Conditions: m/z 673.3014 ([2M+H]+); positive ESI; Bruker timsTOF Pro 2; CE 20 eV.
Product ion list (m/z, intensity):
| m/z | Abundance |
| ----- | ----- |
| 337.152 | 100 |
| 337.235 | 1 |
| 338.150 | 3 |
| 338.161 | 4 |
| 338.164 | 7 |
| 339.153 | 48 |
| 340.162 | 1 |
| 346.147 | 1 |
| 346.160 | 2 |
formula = C15H21ClN6O
